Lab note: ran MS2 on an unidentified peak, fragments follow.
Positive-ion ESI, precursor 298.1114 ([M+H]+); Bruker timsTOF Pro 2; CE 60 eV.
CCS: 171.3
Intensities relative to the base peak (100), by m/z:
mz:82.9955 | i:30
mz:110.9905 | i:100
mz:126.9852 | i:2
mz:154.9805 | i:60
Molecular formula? C14H19NO4S
What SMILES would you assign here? CC(C)COC1CCN(C(=O)c2ccc(C(=O)O)s2)C1
Annotated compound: 5-[3-(2-methylpropoxy)pyrrolidine-1-carbonyl]thiophene-2-carboxylic acid
